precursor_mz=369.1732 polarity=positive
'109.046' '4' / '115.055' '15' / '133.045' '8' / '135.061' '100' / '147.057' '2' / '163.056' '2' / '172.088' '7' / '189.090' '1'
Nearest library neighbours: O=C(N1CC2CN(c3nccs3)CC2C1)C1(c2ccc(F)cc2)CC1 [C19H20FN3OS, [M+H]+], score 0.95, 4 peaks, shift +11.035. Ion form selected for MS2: [M+H]+. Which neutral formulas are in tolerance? C20H21FN4O2 (+2.9 ppm), C15H21F5N4O (+6.4 ppm), C16H30Cl2N2O3 (+7.0 ppm); 69 CHNOPSFCl formulas within 10 ppm. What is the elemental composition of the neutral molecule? C20H21FN4O2. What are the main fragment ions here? 135.061 C9H8F+, 133.045 C9H6F+, 109.046 C7H6F+. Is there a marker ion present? 109.046 = fluorobenzyl. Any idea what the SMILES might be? NC(=O)c1cccnc1N1CCN(C(=O)C2(c3cccc(F)c3)CC2)CC1. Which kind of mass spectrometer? Bruker timsTOF Pro 2. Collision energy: 40 eV. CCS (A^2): 186.2.
